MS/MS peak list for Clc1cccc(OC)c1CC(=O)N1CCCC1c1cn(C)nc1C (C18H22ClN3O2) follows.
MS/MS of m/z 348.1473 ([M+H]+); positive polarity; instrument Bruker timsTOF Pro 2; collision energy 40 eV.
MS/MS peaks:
30-100% | 70.0660 [C4H8N+]; 155.0264 [C8H8ClO+]; 149.1079 [C9H13N2+]
5-30% | 125.0159 [C7H6Cl+]; 127.0315 [C7H8Cl+]; 166.1342 [C9H16N3+]; 108.0816 [C7H10N+]; 147.0918 [C9H11N2+]
CCS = 179.6
